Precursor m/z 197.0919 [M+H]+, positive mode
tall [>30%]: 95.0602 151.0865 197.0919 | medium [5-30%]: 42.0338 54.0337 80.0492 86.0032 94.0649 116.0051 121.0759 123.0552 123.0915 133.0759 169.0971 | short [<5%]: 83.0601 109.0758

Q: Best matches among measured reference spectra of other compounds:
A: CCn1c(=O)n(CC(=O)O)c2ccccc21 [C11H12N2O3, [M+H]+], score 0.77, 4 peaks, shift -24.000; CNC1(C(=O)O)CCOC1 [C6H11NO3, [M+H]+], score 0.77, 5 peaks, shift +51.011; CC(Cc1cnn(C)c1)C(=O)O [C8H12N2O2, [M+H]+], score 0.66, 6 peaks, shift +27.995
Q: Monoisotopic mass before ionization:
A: 196.0848
Q: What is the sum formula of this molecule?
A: C9H12N2O3
Q: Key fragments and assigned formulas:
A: 169.0971 C8H13N2O2+; 151.0865 C8H11N2O+; 123.0915 C7H11N2+; 123.0552 C6H7N2O+; 121.0759 C7H9N2+; 95.0602 C5H7N2+; 94.0649 C6H8N+; 80.0492 C5H6N+
Q: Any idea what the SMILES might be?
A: Cn1cc(C2CCOC2C(=O)O)cn1
Q: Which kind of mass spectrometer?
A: Orbitrap ID-X, MSn scans merged into one pseudo-MS2
Q: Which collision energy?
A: NCE 20/30/40/60 merged
